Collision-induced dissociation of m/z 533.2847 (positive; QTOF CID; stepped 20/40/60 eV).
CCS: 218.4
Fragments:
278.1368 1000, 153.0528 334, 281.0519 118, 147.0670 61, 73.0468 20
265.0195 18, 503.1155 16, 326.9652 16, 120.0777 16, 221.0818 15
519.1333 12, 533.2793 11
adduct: [2M+Na]+
formula: C13H21NO4
precursor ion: C26H42N2NaO8+
fragments: 278.1368 C13H21NNaO4+
smiles: CC1CCCN(C(=O)C2CCCOC2)C1C(=O)O
